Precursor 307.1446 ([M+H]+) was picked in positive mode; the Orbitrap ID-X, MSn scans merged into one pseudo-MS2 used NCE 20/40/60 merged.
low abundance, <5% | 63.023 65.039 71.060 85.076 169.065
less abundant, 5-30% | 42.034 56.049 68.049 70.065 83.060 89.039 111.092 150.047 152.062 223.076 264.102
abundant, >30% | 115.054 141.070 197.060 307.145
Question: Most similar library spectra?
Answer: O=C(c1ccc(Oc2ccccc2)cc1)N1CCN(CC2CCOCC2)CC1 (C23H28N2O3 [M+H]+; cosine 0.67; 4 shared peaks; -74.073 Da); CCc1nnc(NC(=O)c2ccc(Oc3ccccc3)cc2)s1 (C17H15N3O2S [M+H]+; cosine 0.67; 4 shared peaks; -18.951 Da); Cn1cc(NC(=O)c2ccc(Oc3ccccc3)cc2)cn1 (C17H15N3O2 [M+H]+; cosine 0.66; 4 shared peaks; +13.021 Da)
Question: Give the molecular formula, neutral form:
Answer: C19H18N2O2
Question: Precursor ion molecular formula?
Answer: C19H19N2O2+
Question: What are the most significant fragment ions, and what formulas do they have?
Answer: 197.060 C13H9O2+; 70.065 C4H8N+; 68.049 C4H6N+
Question: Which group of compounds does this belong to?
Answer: Organoheterocyclic compounds > Diazinanes > Piperazines
Question: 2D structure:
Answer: c1(=O)cc(N2CCNCC2)oc2c(-c3ccccc3)cccc12
